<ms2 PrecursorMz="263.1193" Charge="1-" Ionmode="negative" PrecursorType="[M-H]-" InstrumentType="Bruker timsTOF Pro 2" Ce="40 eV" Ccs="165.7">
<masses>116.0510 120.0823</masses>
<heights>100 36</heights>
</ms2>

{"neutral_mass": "264.1263", "formula": "C17H16N2O", "smiles": "Cc1cccc(C)c1NC(=O)c1c[nH]c2ccccc12"}
